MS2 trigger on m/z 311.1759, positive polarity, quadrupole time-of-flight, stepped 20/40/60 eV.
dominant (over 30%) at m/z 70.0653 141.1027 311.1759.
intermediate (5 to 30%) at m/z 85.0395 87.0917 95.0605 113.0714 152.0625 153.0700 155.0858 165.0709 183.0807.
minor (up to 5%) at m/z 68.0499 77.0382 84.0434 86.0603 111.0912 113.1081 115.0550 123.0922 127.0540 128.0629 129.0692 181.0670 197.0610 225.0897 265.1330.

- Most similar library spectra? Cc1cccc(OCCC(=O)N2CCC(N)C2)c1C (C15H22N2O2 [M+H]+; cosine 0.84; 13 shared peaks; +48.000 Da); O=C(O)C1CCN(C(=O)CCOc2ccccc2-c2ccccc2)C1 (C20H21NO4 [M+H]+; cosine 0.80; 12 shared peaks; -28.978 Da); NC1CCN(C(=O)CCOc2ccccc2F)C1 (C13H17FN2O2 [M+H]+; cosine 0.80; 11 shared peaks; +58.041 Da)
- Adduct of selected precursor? [M+H]+
- Which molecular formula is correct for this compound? C19H22N2O2
- Structure, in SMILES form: NC1CCN(C(=O)CCOc2ccccc2-c2ccccc2)C1
